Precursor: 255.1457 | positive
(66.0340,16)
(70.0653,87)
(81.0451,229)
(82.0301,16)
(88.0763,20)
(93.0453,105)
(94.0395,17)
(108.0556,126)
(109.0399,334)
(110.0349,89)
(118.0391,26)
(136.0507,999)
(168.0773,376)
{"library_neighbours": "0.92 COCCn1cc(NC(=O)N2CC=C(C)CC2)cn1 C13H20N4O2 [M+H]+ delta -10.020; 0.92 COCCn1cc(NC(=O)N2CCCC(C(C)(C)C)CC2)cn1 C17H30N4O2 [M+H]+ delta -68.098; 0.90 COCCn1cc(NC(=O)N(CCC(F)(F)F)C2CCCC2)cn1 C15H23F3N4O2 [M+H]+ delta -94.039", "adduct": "[M+H]+", "neutral_mass": "254.1379", "formula": "C11H18N4O3", "fragments": "168.0773 C7H10N3O2+, 136.0507 C6H6N3O+, 109.0399 C5H5N2O+", "smiles": "COCCn1cc(NC(=O)N2CC(C)(O)C2)cn1", "instrument": "Bruker timsTOF Pro 2", "collision_energy": "40 eV", "ccs": "164.0"}
